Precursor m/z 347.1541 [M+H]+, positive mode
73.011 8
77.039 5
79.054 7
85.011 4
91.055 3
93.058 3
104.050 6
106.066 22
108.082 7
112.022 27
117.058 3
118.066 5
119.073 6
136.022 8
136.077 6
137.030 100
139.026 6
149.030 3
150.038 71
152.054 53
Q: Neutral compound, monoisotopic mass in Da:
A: 346.1463
Q: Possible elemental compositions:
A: C25H18N2 (-0.5 ppm), C17H22N4O2S (+1.4 ppm), C24H23Cl (-5.8 ppm), C19H23ClN2O2 (+5.8 ppm), C10H27N4O5PS (+8.2 ppm); 69 CHNOPSFCl formulas within 10 ppm
Q: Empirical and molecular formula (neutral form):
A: C17H22N4O2S
Q: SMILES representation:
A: n1c(C)ccc(CNC(=O)NC(c2ncc(C)s2)C2CC2)c1OC
Q: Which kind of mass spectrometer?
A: Bruker timsTOF Pro 2
Q: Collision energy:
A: 60 eV
Q: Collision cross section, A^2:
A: 183.0
